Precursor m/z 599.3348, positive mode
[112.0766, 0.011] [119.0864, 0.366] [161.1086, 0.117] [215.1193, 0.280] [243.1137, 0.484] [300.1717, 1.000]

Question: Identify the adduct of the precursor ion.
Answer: [2M+H]+
Question: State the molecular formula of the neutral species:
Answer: C17H21N3O2
Question: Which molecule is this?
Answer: 4-{3-[(2,5-dimethylphenyl)methyl]-1,2,4-oxadiazol-5-yl}-1-ethylpyrrolidin-2-one
Question: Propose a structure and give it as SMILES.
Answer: CCN1CC(c2nc(Cc3cc(C)ccc3C)no2)CC1=O
Question: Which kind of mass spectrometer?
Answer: Bruker timsTOF Pro 2
Question: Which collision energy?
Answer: 40 eV
Question: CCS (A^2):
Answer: 229.1
